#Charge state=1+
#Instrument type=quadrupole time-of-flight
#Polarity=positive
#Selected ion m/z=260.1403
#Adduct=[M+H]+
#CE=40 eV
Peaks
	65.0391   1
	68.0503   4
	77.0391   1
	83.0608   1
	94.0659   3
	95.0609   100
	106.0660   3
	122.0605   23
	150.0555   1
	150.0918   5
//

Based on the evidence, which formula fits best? C14H17N3O2
Top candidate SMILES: CCOc1cccc(NC(=O)Cn2cc(C)cn2)c1
